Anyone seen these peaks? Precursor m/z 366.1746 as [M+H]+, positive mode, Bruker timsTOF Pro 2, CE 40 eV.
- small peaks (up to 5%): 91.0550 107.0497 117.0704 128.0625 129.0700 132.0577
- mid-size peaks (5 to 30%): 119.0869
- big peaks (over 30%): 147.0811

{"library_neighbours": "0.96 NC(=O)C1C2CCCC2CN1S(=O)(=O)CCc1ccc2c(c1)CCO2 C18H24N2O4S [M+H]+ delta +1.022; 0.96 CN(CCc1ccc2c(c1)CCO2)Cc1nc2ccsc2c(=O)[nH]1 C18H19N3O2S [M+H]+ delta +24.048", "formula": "C19H27NO4S", "fragments": "147.0811 C10H11O+; 119.0869 C9H11+; 107.0497 C7H7O+; 91.0550 C7H7+", "diagnostic_ions": "107.0497 = hydroxybenzyl, 91.0550 = benzyl/tropylium", "rdbe": "7", "smiles": "CCOC1CC2(CCN(S(=O)(=O)CCc3ccc4c(c3)CCO4)C2)C1"}
